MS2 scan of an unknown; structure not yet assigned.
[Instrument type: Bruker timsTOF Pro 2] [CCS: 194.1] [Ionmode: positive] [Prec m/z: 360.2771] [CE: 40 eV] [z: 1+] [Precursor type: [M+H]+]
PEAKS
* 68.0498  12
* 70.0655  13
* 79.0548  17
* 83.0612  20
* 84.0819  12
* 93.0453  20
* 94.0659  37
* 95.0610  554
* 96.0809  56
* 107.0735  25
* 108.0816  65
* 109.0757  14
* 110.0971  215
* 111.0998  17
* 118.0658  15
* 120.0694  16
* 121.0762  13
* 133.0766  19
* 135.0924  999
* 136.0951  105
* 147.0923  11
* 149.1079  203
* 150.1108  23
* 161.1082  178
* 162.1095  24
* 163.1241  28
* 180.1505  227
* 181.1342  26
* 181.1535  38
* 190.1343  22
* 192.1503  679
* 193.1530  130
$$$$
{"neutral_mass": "359.2685", "precursor_ion": "C20H34N5O+", "fragments": "192.1503 C11H18N3+; 180.1505 C10H18N3+; 135.0924 C8H11N2+; 110.0971 C7H12N+; 95.0610 C5H7N2+", "formula": "C20H33N5O", "rdbe": "7", "groups": "tertiary amine; urea; piperidine; pyrazole", "smiles": "CN(CC1CCCN(C)C1c1cnn(C)c1)C(=O)NCCC1=CCCC1"}
